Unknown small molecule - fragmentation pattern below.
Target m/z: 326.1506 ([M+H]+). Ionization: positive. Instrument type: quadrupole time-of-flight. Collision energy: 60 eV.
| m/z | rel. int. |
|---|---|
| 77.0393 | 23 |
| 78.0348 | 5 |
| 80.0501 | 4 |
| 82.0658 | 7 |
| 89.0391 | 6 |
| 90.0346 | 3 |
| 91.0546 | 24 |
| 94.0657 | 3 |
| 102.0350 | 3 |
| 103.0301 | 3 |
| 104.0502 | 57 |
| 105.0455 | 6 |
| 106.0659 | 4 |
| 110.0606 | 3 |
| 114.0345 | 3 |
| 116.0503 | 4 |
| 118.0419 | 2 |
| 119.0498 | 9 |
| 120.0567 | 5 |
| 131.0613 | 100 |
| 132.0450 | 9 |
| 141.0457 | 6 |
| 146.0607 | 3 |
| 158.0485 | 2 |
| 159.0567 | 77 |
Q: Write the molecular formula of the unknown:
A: C18H19N3O3
Q: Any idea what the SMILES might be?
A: CCc1noc(CC)c1Cc1nc(-c2ccc3c(c2)CCO3)no1
